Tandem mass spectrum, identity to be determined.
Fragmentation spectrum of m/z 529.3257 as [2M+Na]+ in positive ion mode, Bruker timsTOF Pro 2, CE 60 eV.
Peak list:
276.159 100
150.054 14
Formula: C14H23NO3
Groups: amide, alcohol
Smiles: O=C(C1CCOC1)N1CCC12CCC(CO)CC2
